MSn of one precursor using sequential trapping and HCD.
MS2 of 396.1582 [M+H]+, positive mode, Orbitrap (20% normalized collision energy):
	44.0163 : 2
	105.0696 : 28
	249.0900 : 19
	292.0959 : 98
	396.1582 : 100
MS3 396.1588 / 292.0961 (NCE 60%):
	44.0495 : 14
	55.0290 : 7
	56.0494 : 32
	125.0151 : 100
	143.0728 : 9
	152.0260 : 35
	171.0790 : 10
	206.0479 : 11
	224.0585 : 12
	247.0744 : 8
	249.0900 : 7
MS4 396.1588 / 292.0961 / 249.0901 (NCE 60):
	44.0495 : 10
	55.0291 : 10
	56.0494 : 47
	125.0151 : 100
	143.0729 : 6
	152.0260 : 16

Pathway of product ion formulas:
C21H23ClN5O+, minus C8H8 gives C13H15ClN5O+, minus CHNO gives C12H14ClN4+
Formula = C21H22ClN5O
Smiles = CC(NC(=O)N1CCn2c(Cc3ccccc3Cl)nnc2C1)c1ccccc1
